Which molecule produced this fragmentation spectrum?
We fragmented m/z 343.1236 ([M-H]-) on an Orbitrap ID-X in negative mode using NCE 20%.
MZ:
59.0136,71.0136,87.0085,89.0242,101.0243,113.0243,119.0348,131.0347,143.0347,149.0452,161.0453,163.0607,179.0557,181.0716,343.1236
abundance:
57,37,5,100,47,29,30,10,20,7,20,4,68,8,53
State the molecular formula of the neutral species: C12H24O11. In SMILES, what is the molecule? OCC(O)C(O)C(OC1OC(CO)C(O)C(O)C1O)C(O)CO. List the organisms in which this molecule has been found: Helianthus annuus.
